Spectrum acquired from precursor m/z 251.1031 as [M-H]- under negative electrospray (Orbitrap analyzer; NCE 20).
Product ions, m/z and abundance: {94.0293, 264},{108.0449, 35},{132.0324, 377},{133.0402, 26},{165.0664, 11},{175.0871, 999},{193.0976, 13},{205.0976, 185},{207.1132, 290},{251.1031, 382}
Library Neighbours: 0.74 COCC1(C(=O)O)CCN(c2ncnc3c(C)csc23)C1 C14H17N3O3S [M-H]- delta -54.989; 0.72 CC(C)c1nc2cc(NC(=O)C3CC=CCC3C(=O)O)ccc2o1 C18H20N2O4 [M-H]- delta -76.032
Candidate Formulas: C7H17ClN6O2 (+0.9 ppm), C12H16N2O4 (-2.5 ppm), C12H22ClFS (-4.4 ppm); 6 CHNOPSFCl formulas within 5 ppm
Formula: C12H16N2O4
Precursor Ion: C12H15N2O4-
Smiles: CCCN(CC(=O)O)C(=O)c1cccnc1OC
